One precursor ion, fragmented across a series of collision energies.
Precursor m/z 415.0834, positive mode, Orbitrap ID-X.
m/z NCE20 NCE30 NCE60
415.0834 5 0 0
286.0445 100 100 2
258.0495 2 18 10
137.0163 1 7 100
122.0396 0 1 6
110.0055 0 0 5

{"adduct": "[M+H]+", "fragments": "286.0445 C14H9FN3OS+, 258.0495 C13H9FN3S+", "formula": "C20H13F3N4OS", "smiles": "O=C(CSc1nccn2nc(-c3ccc(F)cc3)cc12)Nc1ccc(F)cc1F"}
